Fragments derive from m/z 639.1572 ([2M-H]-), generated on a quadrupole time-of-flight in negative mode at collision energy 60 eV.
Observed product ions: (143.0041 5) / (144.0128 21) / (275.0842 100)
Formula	C15H16N2O4S
Groups	carboxylic acid; sulfonamide; benzene ring
Smiles	Cn1cc(S(=O)(=O)N2CCc3ccccc3C2)cc1C(=O)O
